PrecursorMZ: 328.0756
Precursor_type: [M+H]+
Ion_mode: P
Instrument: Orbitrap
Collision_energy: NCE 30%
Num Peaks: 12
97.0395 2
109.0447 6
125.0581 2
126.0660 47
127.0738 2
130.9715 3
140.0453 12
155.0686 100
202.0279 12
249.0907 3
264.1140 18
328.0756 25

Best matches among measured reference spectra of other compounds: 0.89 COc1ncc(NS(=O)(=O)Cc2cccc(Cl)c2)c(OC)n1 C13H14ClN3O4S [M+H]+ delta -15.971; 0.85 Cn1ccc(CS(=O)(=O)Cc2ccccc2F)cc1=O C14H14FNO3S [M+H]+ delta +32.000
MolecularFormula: C13H14FN3O4S
Calculated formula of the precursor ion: C13H15FN3O4S+
Q: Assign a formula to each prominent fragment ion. 155.0686 C6H9N3O2+; 140.0453 C5H6N3O2+; 126.0660 C5H8N3O+
SMILES: COc1ncc(NS(=O)(=O)Cc2ccccc2F)c(OC)n1
